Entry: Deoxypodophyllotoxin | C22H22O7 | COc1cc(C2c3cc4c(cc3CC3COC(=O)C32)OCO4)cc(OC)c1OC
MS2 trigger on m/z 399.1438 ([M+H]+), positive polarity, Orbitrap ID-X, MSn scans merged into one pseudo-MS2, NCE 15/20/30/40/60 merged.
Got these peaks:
129.0697:100[C10H9+] 231.0652:88[C13H11O4+] 128.0619:74[C10H8+] 157.0647:45[C11H9O+] 187.0753:44[C12H11O2+] 115.0541:36[C9H7+] 173.0597:25[C11H9O2+] 185.0597:15[C12H9O2+] 145.0647:11[C10H9O+] 102.0463:9[C8H6+] 143.0490:8[C10H7O+]
